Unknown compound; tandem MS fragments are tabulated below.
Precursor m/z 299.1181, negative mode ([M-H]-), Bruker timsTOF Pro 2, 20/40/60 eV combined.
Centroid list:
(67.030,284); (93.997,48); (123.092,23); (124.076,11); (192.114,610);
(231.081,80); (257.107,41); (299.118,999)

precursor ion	C12H19N4O3S-
fragments	257.107 C10H17N4O2S-, 231.081 C9H15N2O3S-, 192.114 C10H14N3O-, 93.997 CH4NO2S-, 67.030 C3H3N2-
formula	C12H20N4O3S
groups	amide; sulfonamide; piperidine; pyrazole
smiles	CS(=O)(=O)NCCC(=O)N1CCCC(n2cccn2)C1
